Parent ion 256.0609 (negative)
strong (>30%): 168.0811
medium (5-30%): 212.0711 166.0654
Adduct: [M-H]-
Candidate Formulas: C9H12ClN5O2 (+0.9 ppm), C14H11NO4 (-2.5 ppm), C9H11F4NO3 (+2.6 ppm), C8H20NO2PS2 (+3.4 ppm), C6H13ClFN5O3 (-3.6 ppm); 11 CHNOPSFCl formulas within 5 ppm
Formula: C14H11NO4
Fragments: 212.0711 C13H10NO2-; 168.0811 C12H10N-; 166.0654 C12H8N-
Smiles: O=C(O)c1ccc(Nc2ccc(C(=O)O)cc2)cc1
Name: 4,4'-Iminodibenzoic acid
Instrument: Orbitrap ID-X
Collision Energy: NCE 45%
